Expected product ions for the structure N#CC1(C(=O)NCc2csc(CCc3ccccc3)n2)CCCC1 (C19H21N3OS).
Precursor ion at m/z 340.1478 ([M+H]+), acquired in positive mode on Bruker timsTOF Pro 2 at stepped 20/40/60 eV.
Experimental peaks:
**STRONG (30-100%)** 202.069 [C12H12NS+], 340.148 [C19H22N3OS+]
**MEDIUM (5-30%)** 70.995, 91.055 [C7H7+], 128.062, 132.081, 161.042, 168.081, 169.088, 204.066
**WEAK (0-5%)** 105.070 [C8H9+], 115.055, 156.081, 187.045 [C11H9NS+]
